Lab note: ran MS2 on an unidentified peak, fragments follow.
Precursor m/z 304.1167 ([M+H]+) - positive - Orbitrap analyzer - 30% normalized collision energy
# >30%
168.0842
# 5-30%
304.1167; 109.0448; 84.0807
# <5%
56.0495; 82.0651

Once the [M+H]+ adduct is accounted for, M = 304.1167 - 1.0073 = 303.1094 Da.
Taking C17H18FNOS from the 19 candidates at 5 ppm (+0.4 ppm error, RDBE 9).
Proposed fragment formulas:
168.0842 C9H14NS+, loss of C8H5FO
109.0448 C7H6F+, loss of C10H13NOS; fluorobenzyl
84.0807 C5H10N+, loss of C12H9FOS; tetrahydropyridinium (piperidine type)
For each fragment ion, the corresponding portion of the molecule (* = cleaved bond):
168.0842 *N1CCC(c2ccsc2)CC1
109.0448 *Cc1ccc(F)cc1
84.0807 *C1CCN(*)CC1
The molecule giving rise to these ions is O=C(Cc1ccc(F)cc1)N1CCC(c2ccsc2)CC1 (C17H18FNOS).
